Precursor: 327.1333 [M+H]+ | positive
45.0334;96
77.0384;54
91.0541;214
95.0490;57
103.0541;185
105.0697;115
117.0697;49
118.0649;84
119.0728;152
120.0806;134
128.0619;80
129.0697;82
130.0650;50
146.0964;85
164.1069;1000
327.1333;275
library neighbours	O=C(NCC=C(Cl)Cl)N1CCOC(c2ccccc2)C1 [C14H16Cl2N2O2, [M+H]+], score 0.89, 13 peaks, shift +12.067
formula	C18H18N2O4
precursor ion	C18H19N2O4+
fragments	164.1069 C10H14NO+; 146.0964 C10H12N+; 120.0806 C8H10N+; 119.0728 C8H9N+; 105.0697 C8H9+; 103.0541 C8H7+; 91.0541 C7H7+; 45.0334 C2H5O+
diagnostic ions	91.0541 = benzyl/tropylium
groups	urea; benzene ring; morpholine
smiles	O=C(Nc1ccc2c(c1)OCO2)N1CCOC(c2ccccc2)C1
instrument	Orbitrap ID-X, MSn scans merged into one pseudo-MS2
collision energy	stepped or merged NCE 20/30/40/60
